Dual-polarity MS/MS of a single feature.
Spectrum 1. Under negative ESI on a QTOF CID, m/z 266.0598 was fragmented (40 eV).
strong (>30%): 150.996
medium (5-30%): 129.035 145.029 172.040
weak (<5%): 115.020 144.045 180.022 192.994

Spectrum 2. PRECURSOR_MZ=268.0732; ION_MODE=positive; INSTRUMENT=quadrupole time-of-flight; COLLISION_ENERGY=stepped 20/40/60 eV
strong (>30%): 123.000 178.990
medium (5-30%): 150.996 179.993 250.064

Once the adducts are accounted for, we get 267.0671 from 266.0598 as [M-H]-; 267.0659 from 268.0732 as [M+H]+.
Which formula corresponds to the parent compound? C13H14ClNO3
Which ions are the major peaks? from the [M+H]+ precursor, 250.064 C13H13ClNO2+; 178.990 C9H4ClO2+; 150.996 C8H4ClO+; 123.000 C7H4Cl+
Write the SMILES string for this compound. CC(C)(O)CNC(=O)c1ccc(Cl)c2occc12
